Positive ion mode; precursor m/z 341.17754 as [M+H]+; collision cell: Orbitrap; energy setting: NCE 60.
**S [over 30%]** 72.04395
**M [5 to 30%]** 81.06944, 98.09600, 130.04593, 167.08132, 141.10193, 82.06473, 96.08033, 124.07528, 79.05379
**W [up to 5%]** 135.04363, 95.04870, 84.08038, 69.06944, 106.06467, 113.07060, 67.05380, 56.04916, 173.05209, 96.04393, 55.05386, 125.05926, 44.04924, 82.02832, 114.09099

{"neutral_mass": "340.1711", "formula": "C16H22F2N4O2", "fragments": "98.09600 C6H12N+; 81.06944 C6H9+; 72.04395 C3H6NO+", "smiles": "c1ccc(F)c(NC(=O)NCC2CCN(C(=O)N(C)C)CC2)c1F"}
